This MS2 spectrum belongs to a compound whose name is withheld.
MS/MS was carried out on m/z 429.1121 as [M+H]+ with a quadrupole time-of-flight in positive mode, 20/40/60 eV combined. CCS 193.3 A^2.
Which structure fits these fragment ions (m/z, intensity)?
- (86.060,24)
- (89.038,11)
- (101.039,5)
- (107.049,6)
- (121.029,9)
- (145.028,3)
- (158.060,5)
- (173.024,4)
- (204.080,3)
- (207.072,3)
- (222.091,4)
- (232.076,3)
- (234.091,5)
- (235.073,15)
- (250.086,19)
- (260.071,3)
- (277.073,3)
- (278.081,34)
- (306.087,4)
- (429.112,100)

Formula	C21H20N2O6S
Name	N-[4-methyl-3-(morpholine-4-sulfonyl)phenyl]-4-oxo-4H-chromene-2-carboxamide
Smiles	Cc1ccc(NC(=O)c2cc(=O)c3ccccc3o2)cc1S(=O)(=O)N1CCOCC1
